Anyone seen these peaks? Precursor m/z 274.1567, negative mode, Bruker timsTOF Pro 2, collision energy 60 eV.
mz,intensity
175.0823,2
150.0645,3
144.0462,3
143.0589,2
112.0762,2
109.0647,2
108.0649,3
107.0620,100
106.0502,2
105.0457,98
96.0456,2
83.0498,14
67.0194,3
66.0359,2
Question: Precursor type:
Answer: [M-H]-
Question: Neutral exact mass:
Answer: 275.1634
Question: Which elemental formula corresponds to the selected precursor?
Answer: C15H20N3O2-
Question: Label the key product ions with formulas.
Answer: 107.0620 C6H7N2-, 105.0457 C6H5N2-, 83.0498 C5H7O-
Question: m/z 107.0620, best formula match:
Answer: C6H7N2-
Question: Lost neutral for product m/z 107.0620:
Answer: C9H13NO2
Question: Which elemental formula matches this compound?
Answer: C15H21N3O2
Question: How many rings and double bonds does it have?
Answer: 7
Question: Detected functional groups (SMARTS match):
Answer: amide, alcohol, pyrazole
Question: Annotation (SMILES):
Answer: C1CC1(CNC(=O)c1n[nH]c2c1CCC2)C1(O)CCC1
